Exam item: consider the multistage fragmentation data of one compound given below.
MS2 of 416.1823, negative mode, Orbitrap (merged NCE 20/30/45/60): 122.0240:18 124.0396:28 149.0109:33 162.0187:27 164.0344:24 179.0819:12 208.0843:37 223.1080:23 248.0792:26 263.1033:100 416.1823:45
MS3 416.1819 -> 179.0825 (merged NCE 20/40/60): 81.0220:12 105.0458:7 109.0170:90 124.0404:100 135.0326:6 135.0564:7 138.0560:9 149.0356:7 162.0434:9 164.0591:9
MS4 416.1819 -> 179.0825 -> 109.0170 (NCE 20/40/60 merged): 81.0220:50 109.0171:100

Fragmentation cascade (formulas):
C21H26N3O6- -(C12H15NO4)-> C9H11N2O2-
1. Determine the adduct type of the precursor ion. [M-H]-
2. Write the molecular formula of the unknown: C21H27N3O6
3. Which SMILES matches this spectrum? COc1ccc(NC(=O)Cn2cc(OC)c(=O)cc2CN2CCOCC2)cc1OC
